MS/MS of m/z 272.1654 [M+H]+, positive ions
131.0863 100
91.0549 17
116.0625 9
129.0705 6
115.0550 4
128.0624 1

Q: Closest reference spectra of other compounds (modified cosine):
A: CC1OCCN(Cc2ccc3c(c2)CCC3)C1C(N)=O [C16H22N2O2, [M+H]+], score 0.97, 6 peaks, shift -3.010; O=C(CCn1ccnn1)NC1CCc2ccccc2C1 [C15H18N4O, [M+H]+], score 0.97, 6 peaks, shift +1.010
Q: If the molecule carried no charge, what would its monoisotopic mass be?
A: 271.1572
Q: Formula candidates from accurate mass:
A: C9H23ClFN5O (+2.2 ppm), C8H23FN5O2P (+2.9 ppm), C17H21NO2 (+3.3 ppm), C7H22FN7OS (-3.4 ppm), C10H18FN7O (+9.0 ppm); 13 CHNOPSFCl formulas within 10 ppm
Q: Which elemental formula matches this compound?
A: C17H21NO2
Q: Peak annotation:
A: 131.0863 C10H11+; 129.0705 C10H9+; 116.0625 C9H8+; 115.0550 C9H7+; 91.0549 C7H7+
Q: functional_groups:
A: carboxylic acid, tertiary amine, benzene ring, pyrrolidine
Q: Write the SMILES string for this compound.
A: O=C(O)C1CC2CCC1N2Cc1ccc2c(c1)CCC2
Q: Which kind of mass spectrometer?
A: Bruker timsTOF Pro 2
Q: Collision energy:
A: 40 eV
Q: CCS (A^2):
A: 165.8
